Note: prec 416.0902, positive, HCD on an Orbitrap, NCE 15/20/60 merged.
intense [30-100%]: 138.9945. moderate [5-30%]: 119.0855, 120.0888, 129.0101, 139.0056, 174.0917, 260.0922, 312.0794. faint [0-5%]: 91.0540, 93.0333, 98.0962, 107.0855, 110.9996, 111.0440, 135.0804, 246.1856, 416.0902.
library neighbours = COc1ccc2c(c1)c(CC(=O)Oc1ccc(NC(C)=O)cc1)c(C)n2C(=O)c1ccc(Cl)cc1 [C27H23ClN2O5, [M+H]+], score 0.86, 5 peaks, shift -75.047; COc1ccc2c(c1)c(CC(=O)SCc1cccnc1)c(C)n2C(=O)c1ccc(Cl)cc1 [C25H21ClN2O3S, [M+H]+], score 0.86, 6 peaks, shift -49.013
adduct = [M+H]+
formula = C21H18ClNO6
groups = carboxylic acid; ester; methoxy; benzene ring; indole; aryl chloride
smiles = COc1ccc2c(c1)c(CC(=O)OCC(=O)O)c(C)n2C(=O)c1ccc(Cl)cc1
name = acemetacin
